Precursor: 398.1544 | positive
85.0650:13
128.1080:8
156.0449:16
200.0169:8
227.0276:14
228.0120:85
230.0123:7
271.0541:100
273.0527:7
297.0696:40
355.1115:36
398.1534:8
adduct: [M+H]+
neutral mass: 397.1460
candidate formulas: C20H28ClNO3S (-1.8 ppm), C21H23N3O3S (+2.8 ppm), C23H24ClNO3 (+6.7 ppm), C16H28ClNO8 (-8.1 ppm); 120 CHNOPSFCl formulas within 10 ppm
formula: C21H23N3O3S
fragments: 297.0696 C16H13N2O2S+; 271.0541 C14H11N2O2S+; 228.0120 C12H6NO2S+
smiles: C1CN(CC2CCCO2)CCN1C(=O)c1csc(-c2cc3ccccc3o2)n1
instrument: Bruker timsTOF Pro 2
collision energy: 40 eV
ccs: 203.2
